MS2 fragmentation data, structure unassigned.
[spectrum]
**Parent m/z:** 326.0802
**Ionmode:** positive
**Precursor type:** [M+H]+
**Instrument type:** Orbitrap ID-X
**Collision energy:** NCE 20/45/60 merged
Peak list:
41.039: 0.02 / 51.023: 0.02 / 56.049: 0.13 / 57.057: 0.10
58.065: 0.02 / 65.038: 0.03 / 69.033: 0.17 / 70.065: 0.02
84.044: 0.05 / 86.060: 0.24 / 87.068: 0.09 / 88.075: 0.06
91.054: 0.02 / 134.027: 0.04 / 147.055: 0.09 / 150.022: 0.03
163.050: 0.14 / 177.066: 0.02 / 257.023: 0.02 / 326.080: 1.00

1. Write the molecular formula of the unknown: C13H15N3O5S
2. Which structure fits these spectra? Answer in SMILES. O=S(=O)(c1ccc(-c2nnc(C3CC3)o2)o1)N1CCOCC1
3. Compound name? 4-{[5-(5-CYCLOPROPYL-1,3,4-OXADIAZOL-2-YL)FURAN-2-YL]SULFONYL}MORPHOLINE
